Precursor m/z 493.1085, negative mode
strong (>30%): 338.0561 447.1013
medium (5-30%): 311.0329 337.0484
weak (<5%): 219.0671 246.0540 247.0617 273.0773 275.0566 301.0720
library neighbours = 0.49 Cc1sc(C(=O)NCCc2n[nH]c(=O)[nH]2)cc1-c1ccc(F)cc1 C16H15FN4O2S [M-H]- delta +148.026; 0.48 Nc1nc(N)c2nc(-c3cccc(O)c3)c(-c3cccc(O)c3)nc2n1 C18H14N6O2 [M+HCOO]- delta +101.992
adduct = [M+HCOO]-
formula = C24H18ClFN4O2
fragments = 447.1013 C24H17ClFN4O2-; 337.0484 C17H10ClN4O2-; 311.0329 C15H8ClN4O2-; 301.0720 C17H9N4O2-; 275.0566 C15H7N4O2-
neutral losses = CH2O2 (formic acid from the adduct) to 447.1013
class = Organoheterocyclic compounds > Diazanaphthalenes > Benzodiazines
smiles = C=CC(=O)Nc1ccc2ncnc(Nc3ccc(OCc4cccc(F)c4)c(Cl)c3)c2c1
name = Allitinib
instrument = Orbitrap ID-X, MSn scans merged into one pseudo-MS2
collision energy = NCE 15/20/40/60 merged
